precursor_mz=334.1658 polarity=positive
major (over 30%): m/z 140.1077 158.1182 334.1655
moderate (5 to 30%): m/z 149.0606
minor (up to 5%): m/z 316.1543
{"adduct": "[M+H]+", "candidate_formulas": "C15H24FNO6 (-0.7 ppm), C19H19N5O (-1.3 ppm), C18H23NO5 (+2.7 ppm), C16H20FN5O2 (-4.7 ppm), C8H22ClF2N9O (-5.6 ppm); 33 CHNOPSFCl formulas within 10 ppm", "formula": "C18H23NO5", "fragments": "158.1182 C8H16NO2+, 149.0606 C9H9O2+, 140.1077 C8H14NO+", "rdbe": "8", "smiles": "c1cc2c(cc1CC(=O)N1CCCCC1CCC(=O)O)OCCO2", "instrument": "Bruker timsTOF Pro 2", "collision_energy": "20 eV", "ccs": "178.3"}
